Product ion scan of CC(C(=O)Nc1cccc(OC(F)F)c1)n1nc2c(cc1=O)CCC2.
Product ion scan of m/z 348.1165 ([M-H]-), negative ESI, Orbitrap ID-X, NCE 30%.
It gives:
strong (>30%): 163.0868 [C9H11N2O-]
medium (5-30%): 110.0604 [C6H8NO-] 41.9980 [CNO-] 120.0448 [C7H6NO-] 135.0556 [C7H7N2O-] 135.0318 [C7H5NO2-] 122.0604 [C7H8NO-] 136.0397 [C7H6NO2-] 121.0526 [C7H7NO-] 133.0400 [C7H5N2O-] 348.1153 [C17H16F2N3O3-] 119.0369 [C7H5NO-] 134.0477 [C7H6N2O-]
weak (<5%): 158.0415 109.0162
